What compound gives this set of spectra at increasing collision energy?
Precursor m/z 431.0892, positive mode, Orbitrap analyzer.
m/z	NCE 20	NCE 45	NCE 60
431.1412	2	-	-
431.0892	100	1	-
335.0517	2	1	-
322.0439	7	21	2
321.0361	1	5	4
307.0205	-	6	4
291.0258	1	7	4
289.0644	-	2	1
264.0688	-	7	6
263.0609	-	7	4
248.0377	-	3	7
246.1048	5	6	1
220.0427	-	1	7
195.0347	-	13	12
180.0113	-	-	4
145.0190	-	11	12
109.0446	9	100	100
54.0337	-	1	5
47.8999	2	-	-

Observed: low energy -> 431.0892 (C21H20FN2O3S2+) base peak; high energy -> 109.0446 (C7H6F+) base peak.
Which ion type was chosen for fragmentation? [M+H]+. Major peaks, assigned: 322.0439 C14H14N2O3S2+, 109.0446 C7H6F+. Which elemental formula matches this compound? C21H19FN2O3S2. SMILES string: COc1ccc(-n2c(SCc3ccccc3F)nc3c(c2=O)SCC3)cc1OC.
